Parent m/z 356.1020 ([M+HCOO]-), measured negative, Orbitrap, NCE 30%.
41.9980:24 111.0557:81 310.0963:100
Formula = C14H18ClN3O3
Fragments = 310.0963 C14H17ClN3O3-, 111.0557 C5H7N2O-, 41.9980 CNO-
Diagnostic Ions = 41.9980 = cyanate
Smiles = CCOC(=O)N1CCN(C(=O)Nc2cccc(Cl)c2)CC1
